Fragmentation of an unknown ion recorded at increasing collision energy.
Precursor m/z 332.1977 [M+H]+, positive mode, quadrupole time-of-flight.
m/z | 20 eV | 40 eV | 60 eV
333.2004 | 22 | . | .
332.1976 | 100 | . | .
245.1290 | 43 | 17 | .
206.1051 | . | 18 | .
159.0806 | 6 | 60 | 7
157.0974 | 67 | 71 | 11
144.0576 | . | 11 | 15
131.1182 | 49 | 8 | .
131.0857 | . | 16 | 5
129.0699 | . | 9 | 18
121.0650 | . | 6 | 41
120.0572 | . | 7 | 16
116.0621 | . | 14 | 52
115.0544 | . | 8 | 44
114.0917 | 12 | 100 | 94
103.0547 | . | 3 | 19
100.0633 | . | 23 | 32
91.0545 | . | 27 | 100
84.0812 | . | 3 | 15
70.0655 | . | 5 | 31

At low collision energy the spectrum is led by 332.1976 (C18H26N3O3+); at high energy, 91.0545 (C7H7+) takes over.
Formula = C18H25N3O3
Smiles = C(C#C)Oc1ccc(CCNC(=O)NCCN2CCOCC2)cc1
